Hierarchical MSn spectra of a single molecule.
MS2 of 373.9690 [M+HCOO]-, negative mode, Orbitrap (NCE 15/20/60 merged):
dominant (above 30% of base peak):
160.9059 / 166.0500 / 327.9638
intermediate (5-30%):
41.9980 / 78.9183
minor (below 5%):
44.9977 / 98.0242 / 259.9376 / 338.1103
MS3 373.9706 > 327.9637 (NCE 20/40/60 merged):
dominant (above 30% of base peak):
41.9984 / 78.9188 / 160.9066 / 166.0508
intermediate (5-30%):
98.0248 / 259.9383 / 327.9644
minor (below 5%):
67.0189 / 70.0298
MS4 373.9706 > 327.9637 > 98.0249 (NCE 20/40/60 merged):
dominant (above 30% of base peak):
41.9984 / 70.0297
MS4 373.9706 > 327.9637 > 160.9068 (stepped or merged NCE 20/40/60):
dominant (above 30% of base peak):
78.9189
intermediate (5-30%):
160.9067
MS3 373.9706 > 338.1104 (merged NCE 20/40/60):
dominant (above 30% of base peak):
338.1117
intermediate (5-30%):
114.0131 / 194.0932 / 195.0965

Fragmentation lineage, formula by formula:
C13H13BrNO5S- -(CH2O2)-> C12H11BrNO3S- -(C8H7BrOS)-> C4H4NO2-
C13H13BrNO5S- -(CH2O2)-> C12H11BrNO3S- -(C8H9NO3)-> C4H2BrS-
Chemical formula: C12H12BrNO3S
Which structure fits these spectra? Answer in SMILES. CC(O)(CNC(=O)c1cc(Br)cs1)c1ccco1
